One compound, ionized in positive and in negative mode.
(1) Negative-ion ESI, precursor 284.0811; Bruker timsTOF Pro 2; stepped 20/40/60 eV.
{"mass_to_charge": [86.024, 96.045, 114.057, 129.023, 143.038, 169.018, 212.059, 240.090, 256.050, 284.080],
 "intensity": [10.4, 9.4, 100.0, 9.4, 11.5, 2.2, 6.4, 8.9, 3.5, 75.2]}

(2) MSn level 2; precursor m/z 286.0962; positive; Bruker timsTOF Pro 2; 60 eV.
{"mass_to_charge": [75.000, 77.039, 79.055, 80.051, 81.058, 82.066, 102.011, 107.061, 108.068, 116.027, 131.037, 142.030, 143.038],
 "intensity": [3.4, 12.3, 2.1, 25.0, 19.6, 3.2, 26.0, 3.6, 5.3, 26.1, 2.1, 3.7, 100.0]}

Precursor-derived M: 285.0884 from 284.0811 as [M-H]-, 285.0889 from 286.0962 as [M+H]+.
Formula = C12H16ClN3O3
Fragments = from the [M+H]+ precursor, 143.038 C6H8ClN2+, 108.068 C6H8N2+, 82.066 C5H8N+, 81.058 C5H7N+, 80.051 C5H6N+
Smiles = Cc1nn(CC(=O)NC2(C(=O)O)CCC2)c(C)c1Cl
